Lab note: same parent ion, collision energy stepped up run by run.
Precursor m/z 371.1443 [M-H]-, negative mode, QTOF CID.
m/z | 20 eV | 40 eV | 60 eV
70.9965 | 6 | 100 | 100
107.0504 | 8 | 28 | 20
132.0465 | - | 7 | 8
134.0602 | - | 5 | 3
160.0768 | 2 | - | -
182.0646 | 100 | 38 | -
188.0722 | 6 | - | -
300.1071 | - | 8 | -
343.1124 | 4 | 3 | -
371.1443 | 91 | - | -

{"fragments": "182.0646 C9H12NOS-, 107.0504 C7H7O-", "formula": "C20H24N2O3S", "smiles": "Cc1cccc2c1OCCC2NC(=O)c1sc(C2CCCOC2)nc1C"}
